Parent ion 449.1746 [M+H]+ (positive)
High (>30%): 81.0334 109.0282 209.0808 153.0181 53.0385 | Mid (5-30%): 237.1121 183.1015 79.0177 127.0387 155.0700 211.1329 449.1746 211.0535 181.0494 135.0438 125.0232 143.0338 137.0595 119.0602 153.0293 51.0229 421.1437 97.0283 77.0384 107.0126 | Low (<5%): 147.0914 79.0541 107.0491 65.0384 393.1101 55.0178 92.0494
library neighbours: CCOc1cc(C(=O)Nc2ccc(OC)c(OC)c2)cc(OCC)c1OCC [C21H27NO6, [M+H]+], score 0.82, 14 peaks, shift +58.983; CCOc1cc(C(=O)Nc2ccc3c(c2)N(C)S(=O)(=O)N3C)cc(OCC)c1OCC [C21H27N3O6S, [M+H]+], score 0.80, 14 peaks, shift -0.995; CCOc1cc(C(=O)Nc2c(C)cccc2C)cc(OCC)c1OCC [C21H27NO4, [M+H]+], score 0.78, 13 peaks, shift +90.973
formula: C22H28N2O6S
fragments: 421.1437 C20H25N2O6S+; 237.1121 C13H17O4+; 211.1329 C12H19O3+; 211.0535 C9H11N2O2S+; 209.0808 C11H13O4+; 183.1015 C10H15O3+; 119.0602 C7H7N2+; 77.0384 C6H5+
neutral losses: C2H4 (ethylene) to 421.1437
smiles: CCOc1cc(C(=O)Nc2ccc(N3CCCS3(=O)=O)cc2)cc(OCC)c1OCC
instrument: Orbitrap ID-X, MSn scans merged into one pseudo-MS2
collision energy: merged NCE 20/30/40/60
